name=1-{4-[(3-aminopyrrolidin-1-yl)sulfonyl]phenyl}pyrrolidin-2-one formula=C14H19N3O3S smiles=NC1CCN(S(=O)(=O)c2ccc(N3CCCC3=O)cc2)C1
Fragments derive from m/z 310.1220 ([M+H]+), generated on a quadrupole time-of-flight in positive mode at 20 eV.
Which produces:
         m/z        I (%)   Annotation
--------------------------------------
     149.039            3
     160.077            9    C10H10NO+
     162.092           41    C10H12NO+
     176.071            8
     224.038           60  C10H10NO3S+
     293.096            5 C14H17N2O3S+
     310.123          100 C14H20N3O3S+
